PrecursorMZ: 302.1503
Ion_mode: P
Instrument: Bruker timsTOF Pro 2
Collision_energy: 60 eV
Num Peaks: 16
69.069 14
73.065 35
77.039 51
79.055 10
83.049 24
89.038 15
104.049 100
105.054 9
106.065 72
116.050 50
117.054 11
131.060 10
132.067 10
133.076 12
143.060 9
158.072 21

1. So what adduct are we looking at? [M+H]+
2. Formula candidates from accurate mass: C16H19N3O3 (+1.3 ppm), C12H23F3NO2P (+3.9 ppm), C10H20N7O2P (+4.7 ppm), C9H16FN9O2 (+6.4 ppm); 31 CHNOPSFCl formulas within 10 ppm
3. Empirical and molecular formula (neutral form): C16H19N3O3
4. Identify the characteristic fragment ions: 77.039 = phenyl
5. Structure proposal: CC(C)(CC(=O)O)CC(=O)Nc1cnn(-c2ccccc2)c1
